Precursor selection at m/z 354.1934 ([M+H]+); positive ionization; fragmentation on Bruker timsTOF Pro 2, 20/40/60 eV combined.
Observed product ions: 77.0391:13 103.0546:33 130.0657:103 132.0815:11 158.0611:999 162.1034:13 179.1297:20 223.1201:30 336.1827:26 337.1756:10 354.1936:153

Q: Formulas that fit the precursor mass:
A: C17H28N3O3P (-2.0 ppm), C19H23N5O2 (+2.7 ppm), C13H25F2N5O4 (-3.8 ppm), C12H28N5O5P (+9.4 ppm); 33 CHNOPSFCl formulas within 10 ppm
Q: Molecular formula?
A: C19H23N5O2
Q: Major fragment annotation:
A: 223.1201 C10H15N4O2+; 158.0611 C10H8NO+; 130.0657 C9H8N+
Q: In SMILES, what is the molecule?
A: Cn1cnnc1C1CC(O)C(CNC(=O)c2cn(C)c3ccccc23)C1
